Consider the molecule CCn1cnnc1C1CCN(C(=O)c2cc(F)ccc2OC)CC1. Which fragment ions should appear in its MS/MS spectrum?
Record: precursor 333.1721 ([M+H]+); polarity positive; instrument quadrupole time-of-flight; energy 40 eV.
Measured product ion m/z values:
m/z | RA
---: | ---:
95.0296 | 55
97.0453 | 26
110.0167 | 38
138.0119 | 26
153.0353 | 1000
